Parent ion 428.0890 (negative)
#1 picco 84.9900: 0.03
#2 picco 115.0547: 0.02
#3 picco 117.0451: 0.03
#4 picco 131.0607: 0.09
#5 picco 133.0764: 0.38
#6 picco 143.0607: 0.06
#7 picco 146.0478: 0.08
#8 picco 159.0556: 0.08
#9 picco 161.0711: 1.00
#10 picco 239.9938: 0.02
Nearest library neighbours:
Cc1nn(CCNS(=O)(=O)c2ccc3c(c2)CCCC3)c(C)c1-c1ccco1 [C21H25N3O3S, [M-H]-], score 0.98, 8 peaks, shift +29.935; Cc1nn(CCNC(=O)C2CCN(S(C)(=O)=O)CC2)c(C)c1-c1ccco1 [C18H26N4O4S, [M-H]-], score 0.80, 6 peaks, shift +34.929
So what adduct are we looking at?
[M-H]-
State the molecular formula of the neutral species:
C18H18F3N3O4S
Which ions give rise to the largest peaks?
161.0711 C9H9N2O-; 133.0764 C8H9N2-; 131.0607 C8H7N2-
In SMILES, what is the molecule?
Cc1nn(CCNS(=O)(=O)c2ccc(OC(F)(F)F)cc2)c(C)c1-c1ccco1
Instrument:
Orbitrap ID-X
CE:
NCE 60
